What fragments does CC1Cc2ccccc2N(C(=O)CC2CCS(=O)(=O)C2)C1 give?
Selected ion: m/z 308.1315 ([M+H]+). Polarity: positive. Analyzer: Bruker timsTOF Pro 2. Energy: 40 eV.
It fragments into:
ABUNDANT (above 30% of base peak) at m/z 214.123 [C14H16NO+]	133.032 [C5H9O2S+].
LESS ABUNDANT (5-30%) at m/z 148.113 [C10H14N+]	161.027 [C6H9O3S+]	106.066 [C7H8N+]	144.081 [C10H10N+]	147.104 [C10H13N+]	172.077 [C11H10NO+]	186.128 [C13H16N+].
LOW ABUNDANCE (below 5%) at m/z 242.154 [C16H20NO+].
